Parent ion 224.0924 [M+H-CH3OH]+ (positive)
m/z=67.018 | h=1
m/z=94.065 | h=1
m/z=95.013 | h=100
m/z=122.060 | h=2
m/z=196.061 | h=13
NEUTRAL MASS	255.1107
FORMULA	C12H17NO5
SMILES	CCOC(=O)CN(CCOC)C(=O)c1ccoc1
INSTRUMENT	Bruker timsTOF Pro 2
COLLISION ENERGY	40 eV
CCS	142.8
